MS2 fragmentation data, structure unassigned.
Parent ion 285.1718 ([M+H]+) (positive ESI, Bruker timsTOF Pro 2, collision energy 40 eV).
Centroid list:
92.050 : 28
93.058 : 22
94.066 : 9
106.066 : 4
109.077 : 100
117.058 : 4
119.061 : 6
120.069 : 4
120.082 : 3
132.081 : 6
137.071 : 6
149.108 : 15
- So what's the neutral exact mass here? 284.1637
- Which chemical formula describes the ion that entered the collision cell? C16H21N4O+
- Which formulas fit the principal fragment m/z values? 109.077 C6H9N2+; 93.058 C6H7N+; 92.050 C6H6N+
- How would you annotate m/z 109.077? C6H9N2+
- What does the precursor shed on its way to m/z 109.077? C10H12N2O
- What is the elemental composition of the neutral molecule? C16H20N4O
- IHD? 9
- What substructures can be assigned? amide; pyridine; pyrazole
- Suggested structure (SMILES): Cc1n[nH]c(C)c1CC(=O)N(Cc1cccnc1)C1CC1
